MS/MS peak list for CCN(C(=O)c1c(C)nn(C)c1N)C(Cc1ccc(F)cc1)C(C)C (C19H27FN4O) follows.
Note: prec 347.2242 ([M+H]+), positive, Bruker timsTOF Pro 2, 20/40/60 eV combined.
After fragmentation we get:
>30%: 347.225 [C19H28FN4O+]; 138.067 [C6H8N3O+]; 109.045 [C7H6F+]. 5-30%: 183.125 [C8H15N4O+]; 137.083; 112.087 [C5H10N3+]; 165.114.
Ion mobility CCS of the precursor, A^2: 180.0
